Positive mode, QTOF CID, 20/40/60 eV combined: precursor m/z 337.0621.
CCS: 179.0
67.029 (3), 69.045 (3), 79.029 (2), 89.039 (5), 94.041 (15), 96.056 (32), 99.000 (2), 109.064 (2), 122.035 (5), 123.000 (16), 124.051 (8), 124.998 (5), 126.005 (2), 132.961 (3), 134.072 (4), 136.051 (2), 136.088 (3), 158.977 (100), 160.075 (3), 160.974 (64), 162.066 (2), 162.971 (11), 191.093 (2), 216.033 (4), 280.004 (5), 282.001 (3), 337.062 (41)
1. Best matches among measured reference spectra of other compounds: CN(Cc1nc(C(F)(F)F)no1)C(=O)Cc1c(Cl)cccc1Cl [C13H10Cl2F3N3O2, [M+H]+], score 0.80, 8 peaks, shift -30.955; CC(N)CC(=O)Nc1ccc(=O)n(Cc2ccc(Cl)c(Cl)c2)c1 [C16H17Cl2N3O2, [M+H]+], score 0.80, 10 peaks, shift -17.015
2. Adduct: [M+H]+
3. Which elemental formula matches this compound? C15H14Cl2N4O
4. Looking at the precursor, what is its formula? C15H15Cl2N4O+
5. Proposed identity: 3-amino-N-cyclopropyl-N-[(3,4-dichlorophenyl)methyl]pyrazine-2-carboxamide
6. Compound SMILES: Nc1nccnc1C(=O)N(Cc1ccc(Cl)c(Cl)c1)C1CC1
